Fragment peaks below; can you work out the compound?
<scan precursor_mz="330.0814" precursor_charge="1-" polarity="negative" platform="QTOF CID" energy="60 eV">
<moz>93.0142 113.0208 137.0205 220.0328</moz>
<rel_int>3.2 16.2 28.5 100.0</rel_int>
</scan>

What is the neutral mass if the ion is [M-H]-? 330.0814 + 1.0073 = 331.0887 Da.
Of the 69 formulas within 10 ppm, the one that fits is C15H11F2N5O2 (+1.8 ppm, RDBE 12).
Peak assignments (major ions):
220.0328 C10H4F2N3O-, loss of C5H6N2O
113.0208 C6H3F2-, loss of C9H7N5O2
93.0142 C6H2F-, loss of C9H8FN5O2
Cleaved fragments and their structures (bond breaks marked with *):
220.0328 *C(=O)Nc1cc(-c2c(F)cccc2F)[nH]n1
113.0208 *c1c(F)cccc1F
We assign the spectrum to N-[5-(2,6-difluorophenyl)-1H-pyrazol-3-yl]-1-methyl-6-oxo-1,6-dihydropyridazine-3-carboxamide, formula C15H11F2N5O2, SMILES Cn1nc(C(=O)Nc2cc(-c3c(F)cccc3F)[nH]n2)ccc1=O.
